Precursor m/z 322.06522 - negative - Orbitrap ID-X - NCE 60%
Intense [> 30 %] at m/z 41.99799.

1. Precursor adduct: [M-H]-
2. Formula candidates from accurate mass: C16H15ClFNO3 (+0.1 ppm), C14H17ClF3NS (+0.8 ppm), C25H9N (-3.1 ppm), C10H16ClFN5O2P (+3.3 ppm), C19H14ClNO2 (+3.7 ppm); 36 CHNOPSFCl formulas within 5 ppm
3. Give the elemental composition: C16H15ClFNO3
4. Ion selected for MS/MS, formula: C16H14ClFNO3-
5. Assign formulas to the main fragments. 41.99799 CNO-
6. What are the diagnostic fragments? 41.99799 = cyanate
7. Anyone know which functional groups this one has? amide; alcohol; benzene ring; furan; aryl fluoride; aryl chloride
8. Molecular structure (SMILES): c12occc1C(O)(CNC(=O)c1c(F)cccc1Cl)CCC2
